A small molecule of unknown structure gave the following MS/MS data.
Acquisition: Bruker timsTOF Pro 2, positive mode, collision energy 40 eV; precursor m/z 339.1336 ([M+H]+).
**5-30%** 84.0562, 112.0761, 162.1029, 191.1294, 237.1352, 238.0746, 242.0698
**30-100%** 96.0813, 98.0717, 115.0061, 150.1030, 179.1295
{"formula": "C14H19ClN6O2", "smiles": "n1(CC(=O)N2CCCC(O)(Cc3nncn3C)C2)cc(Cl)cn1"}
